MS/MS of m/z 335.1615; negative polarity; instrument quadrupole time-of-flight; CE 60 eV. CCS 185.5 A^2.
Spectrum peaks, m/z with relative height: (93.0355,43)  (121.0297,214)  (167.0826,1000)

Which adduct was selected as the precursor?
[M-H]-
Which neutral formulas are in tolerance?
C17H30ClFOS (-0.6 ppm), C17H24N2O5 (+0.8 ppm), C10H24N8O3S (-1.3 ppm), C16H25N4O2P (-8.1 ppm); 40 CHNOPSFCl formulas within 10 ppm
Molecular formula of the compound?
C17H24N2O5
Structural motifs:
ester; phenol; methoxy; urea; benzene ring; pyrrolidine
Structure, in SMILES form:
C1N(C(=O)NCc2ccc(O)c(OC)c2)CC(C)C1(C)C(=O)OC
